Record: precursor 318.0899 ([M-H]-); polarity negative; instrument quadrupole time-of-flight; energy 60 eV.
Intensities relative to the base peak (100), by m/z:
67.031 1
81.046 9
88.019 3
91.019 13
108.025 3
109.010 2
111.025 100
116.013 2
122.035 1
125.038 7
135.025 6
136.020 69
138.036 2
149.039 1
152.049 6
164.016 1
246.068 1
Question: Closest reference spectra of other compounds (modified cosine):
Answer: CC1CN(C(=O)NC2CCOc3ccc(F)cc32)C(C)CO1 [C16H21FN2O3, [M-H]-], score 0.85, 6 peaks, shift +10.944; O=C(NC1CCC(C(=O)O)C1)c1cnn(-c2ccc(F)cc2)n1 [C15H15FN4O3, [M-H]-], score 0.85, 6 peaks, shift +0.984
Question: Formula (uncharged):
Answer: C15H14FN3O4
Question: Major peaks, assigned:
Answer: 136.020 C7H3FNO-; 111.025 C6H4FO-; 91.019 C6H3O-
Question: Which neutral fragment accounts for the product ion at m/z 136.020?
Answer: C8H10N2O3
Question: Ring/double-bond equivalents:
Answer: 10
Question: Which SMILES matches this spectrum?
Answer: Cn1ncc(C(=O)O)c1C(=O)NC1CCOc2ccc(F)cc21
